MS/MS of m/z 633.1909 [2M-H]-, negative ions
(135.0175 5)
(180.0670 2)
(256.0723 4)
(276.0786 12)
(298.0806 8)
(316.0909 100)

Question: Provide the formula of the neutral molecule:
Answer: C13H14F3N3O3
Question: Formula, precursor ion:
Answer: C26H27F6N6O6-
Question: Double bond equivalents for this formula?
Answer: 7
Question: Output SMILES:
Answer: O=C(NC1CC2CC(C(=O)O)CC21)c1[nH]ncc1C(F)(F)F
Question: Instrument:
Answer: Bruker timsTOF Pro 2
Question: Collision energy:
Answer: 40 eV
Question: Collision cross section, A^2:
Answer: 229.2
